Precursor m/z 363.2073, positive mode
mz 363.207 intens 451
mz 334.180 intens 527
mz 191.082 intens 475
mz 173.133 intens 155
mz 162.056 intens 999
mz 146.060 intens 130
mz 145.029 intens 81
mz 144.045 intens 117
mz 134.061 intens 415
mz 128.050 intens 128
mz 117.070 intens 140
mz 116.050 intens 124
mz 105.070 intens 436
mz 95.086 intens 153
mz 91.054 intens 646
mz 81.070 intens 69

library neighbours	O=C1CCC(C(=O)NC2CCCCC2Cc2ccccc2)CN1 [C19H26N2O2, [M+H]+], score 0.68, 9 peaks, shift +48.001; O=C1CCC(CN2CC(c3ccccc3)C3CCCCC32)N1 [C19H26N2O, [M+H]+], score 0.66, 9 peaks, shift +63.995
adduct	[M+H]+
candidate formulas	C23H26N2O2 (+1.6 ppm), C12H26N8O5 (-7.2 ppm), C16H31N2O5P (+8.2 ppm); 43 CHNOPSFCl formulas within 10 ppm
formula	C23H26N2O2
fragments	334.180 C22H24NO2+, 191.082 C10H11N2O2+, 173.133 C13H17+, 162.056 C9H8NO2+, 134.061 C8H8NO+, 105.070 C8H9+, 95.086 C7H11+, 91.054 C7H7+
diagnostic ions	91.054 = benzyl/tropylium
smiles	CC1(c2ccccc2)CCC(NC(=O)C2CNC(=O)c3ccccc32)CC1
instrument	Bruker timsTOF Pro 2
collision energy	stepped 20/40/60 eV
ccs	197.1
